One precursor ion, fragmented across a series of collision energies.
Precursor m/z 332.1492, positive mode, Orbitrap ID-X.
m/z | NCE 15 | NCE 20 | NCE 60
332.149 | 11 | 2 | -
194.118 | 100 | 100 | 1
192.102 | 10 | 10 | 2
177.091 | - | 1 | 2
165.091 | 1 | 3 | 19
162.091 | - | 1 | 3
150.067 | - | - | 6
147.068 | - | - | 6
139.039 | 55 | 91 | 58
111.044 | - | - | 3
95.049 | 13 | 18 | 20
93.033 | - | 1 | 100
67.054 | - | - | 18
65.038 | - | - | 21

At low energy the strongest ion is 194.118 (C11H16NO2+), but at high energy 93.033 (C6H5O+) outgrows it.
Question: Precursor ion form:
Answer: [M+H]+
Question: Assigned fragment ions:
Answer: 194.118 C11H16NO2+, 192.102 C11H14NO2+, 165.091 C10H13O2+, 139.039 C7H7O3+, 95.049 C6H7O+, 93.033 C6H5O+, 67.054 C5H7+, 65.038 C5H5+
Question: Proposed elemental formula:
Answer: C18H21NO5
Question: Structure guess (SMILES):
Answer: C(C)(c1ccc(C(=O)O)o1)N1CCc2cc(OC)c(OC)cc2C1
